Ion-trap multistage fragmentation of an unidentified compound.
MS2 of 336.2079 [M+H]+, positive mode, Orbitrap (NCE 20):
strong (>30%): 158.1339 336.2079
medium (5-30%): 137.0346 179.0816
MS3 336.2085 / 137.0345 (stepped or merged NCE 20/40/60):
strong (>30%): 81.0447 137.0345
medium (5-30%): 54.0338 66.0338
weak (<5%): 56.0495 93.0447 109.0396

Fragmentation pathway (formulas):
C18H27FN3O2+, minus C12H22FN gives C6H5N2O2+
Q: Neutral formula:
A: C18H26FN3O2
Q: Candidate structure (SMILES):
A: CC(C)Oc1cnccc1NC(=O)N1C2CCC1CC(CCF)C2
